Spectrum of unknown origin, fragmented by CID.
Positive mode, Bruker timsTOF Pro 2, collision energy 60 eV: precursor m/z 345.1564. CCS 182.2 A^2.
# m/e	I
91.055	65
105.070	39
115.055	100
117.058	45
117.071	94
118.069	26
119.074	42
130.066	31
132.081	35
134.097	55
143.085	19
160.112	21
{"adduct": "[M+H]+", "formula": "C17H20N4O4", "groups": "amide; nitro; benzene ring; morpholine; pyrazole", "smiles": "Cc1ccccc1C1CN(C(=O)c2n[nH]c(C)c2[N+](=O)[O-])C(C)CO1"}
